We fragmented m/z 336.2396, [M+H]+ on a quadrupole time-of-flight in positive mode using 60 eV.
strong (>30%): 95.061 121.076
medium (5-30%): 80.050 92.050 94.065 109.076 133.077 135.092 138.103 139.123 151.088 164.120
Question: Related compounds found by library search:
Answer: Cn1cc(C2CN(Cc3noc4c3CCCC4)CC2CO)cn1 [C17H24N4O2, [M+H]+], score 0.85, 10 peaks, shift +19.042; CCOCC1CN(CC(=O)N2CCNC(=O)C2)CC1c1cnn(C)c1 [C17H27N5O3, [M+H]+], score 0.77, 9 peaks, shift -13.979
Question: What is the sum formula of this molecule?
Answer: C17H29N5O2
Question: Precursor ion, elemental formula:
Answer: C17H30N5O2+
Question: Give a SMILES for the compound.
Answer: CN1CCN(C(=O)CCN2CC(CO)C(c3cnn(C)c3)C2)CC1
